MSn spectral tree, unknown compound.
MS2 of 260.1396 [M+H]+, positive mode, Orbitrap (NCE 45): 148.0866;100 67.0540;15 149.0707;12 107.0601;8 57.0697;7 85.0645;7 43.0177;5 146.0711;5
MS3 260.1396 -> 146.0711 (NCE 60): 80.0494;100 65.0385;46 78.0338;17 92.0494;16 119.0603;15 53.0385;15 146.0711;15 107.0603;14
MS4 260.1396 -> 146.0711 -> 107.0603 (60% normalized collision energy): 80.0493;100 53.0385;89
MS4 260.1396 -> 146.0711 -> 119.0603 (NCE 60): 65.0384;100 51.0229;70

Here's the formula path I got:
C14H18N3O2+ -(C6H10O2)-> C8H8N3+ -(C2HN)-> C6H7N2+
C14H18N3O2+ -(C6H10O2)-> C8H8N3+ -(CHN)-> C7H7N2+
formula: C14H17N3O2
smiles: Cc1[nH]nc2cc(NC(=O)C3CCOCC3)ccc12
name: N-(3-methyl-1H-indazol-6-yl)oxane-4-carboxamide
